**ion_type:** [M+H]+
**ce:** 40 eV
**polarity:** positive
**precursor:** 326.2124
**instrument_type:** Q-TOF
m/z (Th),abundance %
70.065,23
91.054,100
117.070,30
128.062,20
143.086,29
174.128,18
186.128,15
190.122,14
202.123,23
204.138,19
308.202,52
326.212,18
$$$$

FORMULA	C21H27NO2
SMILES	OCc1ccccc1C1CCN(CC(O)Cc2ccccc2)CC1
